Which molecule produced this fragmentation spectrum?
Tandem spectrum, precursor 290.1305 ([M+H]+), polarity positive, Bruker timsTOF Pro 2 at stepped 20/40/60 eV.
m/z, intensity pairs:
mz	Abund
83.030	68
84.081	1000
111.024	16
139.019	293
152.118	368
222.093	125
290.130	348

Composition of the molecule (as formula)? C15H16FN3O2. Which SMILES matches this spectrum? O=C(c1c(O)cccc1F)N1CCCC(n2cccn2)C1.
